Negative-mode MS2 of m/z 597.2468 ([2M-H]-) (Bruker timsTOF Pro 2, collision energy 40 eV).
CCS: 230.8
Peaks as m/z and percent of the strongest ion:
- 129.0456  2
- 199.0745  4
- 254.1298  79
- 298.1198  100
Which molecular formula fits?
C16H17N3O3
In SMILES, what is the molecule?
CC1CCC(C(=O)O)CN1C(=O)c1ccc2nccnc2c1
